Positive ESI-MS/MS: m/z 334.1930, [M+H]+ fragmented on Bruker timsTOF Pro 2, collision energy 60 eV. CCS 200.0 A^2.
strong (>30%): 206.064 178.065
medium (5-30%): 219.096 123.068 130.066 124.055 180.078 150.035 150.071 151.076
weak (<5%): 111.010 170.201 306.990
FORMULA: C18H24FN3O2
SMILES: c1(N2CCCC2=O)ccc(F)c(C(=O)N(C)C2CCC(N)CC2)c1
